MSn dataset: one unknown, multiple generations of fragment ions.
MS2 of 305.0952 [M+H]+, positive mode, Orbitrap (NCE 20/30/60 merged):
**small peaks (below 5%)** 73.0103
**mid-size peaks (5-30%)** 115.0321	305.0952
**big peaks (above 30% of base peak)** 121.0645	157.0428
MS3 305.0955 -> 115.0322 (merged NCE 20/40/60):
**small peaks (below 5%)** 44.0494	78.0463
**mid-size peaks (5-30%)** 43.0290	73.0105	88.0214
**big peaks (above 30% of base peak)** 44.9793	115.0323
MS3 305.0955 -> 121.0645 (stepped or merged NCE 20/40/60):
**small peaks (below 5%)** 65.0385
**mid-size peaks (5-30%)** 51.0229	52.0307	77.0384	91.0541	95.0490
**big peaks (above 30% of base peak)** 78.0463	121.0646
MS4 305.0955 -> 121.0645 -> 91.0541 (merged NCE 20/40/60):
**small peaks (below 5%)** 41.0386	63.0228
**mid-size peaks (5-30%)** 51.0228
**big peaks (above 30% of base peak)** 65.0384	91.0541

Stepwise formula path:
C15H17N2O3S+ -(C11H10O3)-> C4H7N2S+
C15H17N2O3S+ -(C7H8N2O2S)-> C8H9O+ -(CH2O)-> C7H7+
{"formula": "C15H16N2O3S", "smiles": "COc1ccc(CC(=O)Nc2nc(C)c(C(C)=O)s2)cc1"}
